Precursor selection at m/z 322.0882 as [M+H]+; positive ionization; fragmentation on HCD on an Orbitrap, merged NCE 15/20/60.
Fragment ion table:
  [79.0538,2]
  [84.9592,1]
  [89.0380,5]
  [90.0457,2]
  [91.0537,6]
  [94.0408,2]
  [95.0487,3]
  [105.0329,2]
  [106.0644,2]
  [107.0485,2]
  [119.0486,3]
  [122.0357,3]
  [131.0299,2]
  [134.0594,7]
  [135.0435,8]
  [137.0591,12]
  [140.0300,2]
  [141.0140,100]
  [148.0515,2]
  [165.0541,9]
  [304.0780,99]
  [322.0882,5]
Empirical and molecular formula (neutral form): C16H13F2NO4
Top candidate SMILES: COc1cc(CNC(=O)c2cc(F)ccc2F)ccc1C(=O)O
